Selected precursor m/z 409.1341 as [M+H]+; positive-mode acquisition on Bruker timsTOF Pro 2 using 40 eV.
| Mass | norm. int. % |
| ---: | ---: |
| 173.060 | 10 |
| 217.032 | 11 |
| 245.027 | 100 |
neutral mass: 408.1256
formula: C21H20N4O3S
groups: amide; benzene ring; piperazine; thiophene; pyrimidine
smiles: O=C(c1ccc(-c2ccc3c(c2)OCCO3)s1)N1CCN(c2ncccn2)CC1
